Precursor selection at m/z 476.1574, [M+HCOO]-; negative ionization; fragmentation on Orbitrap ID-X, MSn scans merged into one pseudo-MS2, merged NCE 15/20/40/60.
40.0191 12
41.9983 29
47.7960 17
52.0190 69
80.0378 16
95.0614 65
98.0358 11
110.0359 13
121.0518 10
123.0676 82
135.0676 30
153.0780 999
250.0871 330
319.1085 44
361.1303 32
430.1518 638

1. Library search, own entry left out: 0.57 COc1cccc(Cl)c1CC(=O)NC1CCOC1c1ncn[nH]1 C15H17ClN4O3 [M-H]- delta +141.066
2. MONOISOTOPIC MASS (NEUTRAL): 431.1594
3. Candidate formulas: C15H22F5N5O4 (0.0 ppm), C23H21N5O4 (-0.4 ppm), C16H35ClN3O2PS2 (-1.1 ppm), C18H30ClN5OS2 (+2.7 ppm), C16H32ClFN3O3PS (+4.0 ppm); 82 CHNOPSFCl formulas within 5 ppm
4. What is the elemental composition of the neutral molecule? C23H21N5O4
5. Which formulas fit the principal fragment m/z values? 430.1518 C23H20N5O4-; 319.1085 C19H15N2O3-; 250.0871 C16H12NO2-; 153.0780 C6H9N4O-; 123.0676 C5H7N4-; 52.0190 C3H2N-
6. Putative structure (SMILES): COC(=O)c1cccc(C#Cc2cccc(NC(=O)N3CCn4nnc(CO)c4C3)c2)c1
